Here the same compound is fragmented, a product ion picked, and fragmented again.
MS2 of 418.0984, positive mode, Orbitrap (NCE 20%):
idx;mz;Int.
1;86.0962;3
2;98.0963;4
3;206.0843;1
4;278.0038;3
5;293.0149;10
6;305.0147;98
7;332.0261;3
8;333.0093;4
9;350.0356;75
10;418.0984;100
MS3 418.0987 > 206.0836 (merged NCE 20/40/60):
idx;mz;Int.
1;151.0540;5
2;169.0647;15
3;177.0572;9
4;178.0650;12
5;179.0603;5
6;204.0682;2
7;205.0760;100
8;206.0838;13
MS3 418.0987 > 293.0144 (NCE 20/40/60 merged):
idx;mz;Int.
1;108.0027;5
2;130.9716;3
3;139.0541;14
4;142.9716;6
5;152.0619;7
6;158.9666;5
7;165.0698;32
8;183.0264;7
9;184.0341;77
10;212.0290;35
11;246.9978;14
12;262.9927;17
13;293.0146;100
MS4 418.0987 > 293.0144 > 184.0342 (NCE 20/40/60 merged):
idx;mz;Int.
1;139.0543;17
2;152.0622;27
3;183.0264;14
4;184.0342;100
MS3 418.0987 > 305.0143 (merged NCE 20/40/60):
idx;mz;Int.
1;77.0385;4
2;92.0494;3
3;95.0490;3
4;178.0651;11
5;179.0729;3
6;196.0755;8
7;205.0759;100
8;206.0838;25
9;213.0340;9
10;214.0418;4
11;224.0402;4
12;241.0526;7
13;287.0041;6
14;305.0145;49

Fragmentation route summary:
C20H21ClN3O3S+ -(C7H11NO)-> C13H10ClN2O2S+
C20H21ClN3O3S+ -(C6H11NO)-> C14H10ClN2O2S+
{"adduct": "[M+H]+", "formula": "C20H20ClN3O3S", "smiles": "O=C(CN1N=C(c2ccccc2)c2cc(Cl)ccc2S1(=O)=O)NC1CCCC1"}
